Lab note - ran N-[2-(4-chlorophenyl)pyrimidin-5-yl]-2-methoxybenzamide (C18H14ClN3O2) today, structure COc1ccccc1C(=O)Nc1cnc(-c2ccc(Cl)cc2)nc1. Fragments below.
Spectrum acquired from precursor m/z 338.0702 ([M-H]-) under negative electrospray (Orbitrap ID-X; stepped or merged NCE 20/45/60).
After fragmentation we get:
41.9980:5[CNO-] 125.0714:4 204.0326:6[C10H7ClN3-] 230.0119:26[C11H5ClN3O-] 278.0484:12[C16H9ClN3-] 322.0388:7[C17H9ClN3O2-] 338.0697:100[C18H13ClN3O2-]
